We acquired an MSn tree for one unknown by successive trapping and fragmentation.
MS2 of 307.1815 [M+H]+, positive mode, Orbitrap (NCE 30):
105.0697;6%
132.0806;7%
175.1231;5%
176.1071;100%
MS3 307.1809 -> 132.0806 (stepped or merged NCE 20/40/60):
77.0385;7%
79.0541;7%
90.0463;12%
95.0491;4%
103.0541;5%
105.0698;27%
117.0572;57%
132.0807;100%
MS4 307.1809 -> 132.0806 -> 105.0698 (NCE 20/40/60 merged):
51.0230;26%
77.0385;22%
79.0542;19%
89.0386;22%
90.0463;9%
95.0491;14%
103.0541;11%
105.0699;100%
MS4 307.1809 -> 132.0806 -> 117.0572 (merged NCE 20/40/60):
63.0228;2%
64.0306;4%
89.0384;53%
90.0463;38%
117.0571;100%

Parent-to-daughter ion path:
C20H23N2O+ -(C11H13NO)-> C9H10N+ -(CHN)-> C8H9+
C20H23N2O+ -(C11H13NO)-> C9H10N+ -(CH3)-> C8H7N+
1. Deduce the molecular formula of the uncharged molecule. C20H22N2O
2. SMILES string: Cc1cccc(CC(=O)NCCn2c(C)cc3ccccc32)c1
